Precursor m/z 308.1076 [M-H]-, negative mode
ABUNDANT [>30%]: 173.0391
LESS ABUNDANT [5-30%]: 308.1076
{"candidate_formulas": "C14H19N3O3S (+0.5 ppm), C12H21FNO5P (+2.4 ppm), C17H15F4N (+2.6 ppm), C9H20ClN7OS (+3.3 ppm), C11H17F2N3O5 (+4.0 ppm); 19 CHNOPSFCl formulas within 5 ppm", "formula": "C14H19N3O3S", "smiles": "CCc1ccc(O)c(NS(=O)(=O)c2c(C)nn(C)c2C)c1", "instrument": "Orbitrap ID-X", "collision_energy": "20% (normalized)"}
